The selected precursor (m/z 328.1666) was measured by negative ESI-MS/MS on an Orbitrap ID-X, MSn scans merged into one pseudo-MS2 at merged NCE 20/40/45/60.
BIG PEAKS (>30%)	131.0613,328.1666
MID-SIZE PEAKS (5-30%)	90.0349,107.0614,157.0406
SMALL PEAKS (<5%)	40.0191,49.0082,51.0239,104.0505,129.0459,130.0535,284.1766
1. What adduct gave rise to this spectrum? [M-H]-
2. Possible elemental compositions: C18H23N3O3 (-0.2 ppm), C10H25ClFN7O2 (-1.1 ppm), C15H27ClF3NO (+1.7 ppm), C12H29Cl2N5O (-3.2 ppm), C15H24FN3O4 (-3.7 ppm); 16 CHNOPSFCl formulas within 5 ppm
3. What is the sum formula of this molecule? C18H23N3O3
4. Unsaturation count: 9
5. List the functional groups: carboxylic acid, amide, pyridine, piperidine, imidazole
6. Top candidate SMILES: O=C(c1cn2c(C)cccc2n1)N1CCCC(C(C)(C)C(=O)O)C1
